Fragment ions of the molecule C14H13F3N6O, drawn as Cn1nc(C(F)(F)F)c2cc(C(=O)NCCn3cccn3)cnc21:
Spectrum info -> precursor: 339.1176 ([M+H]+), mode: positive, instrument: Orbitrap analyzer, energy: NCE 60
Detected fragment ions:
strong (>30%): 200.0425 [C8H5F3N3+] 228.0379 [C9H5F3N3O+]
medium (5-30%): 150.0458
weak (<5%): 95.0599 [C5H7N2+] 180.0364 [C8H4F2N3+] 198.0469 271.0800 [C11H10F3N4O+]
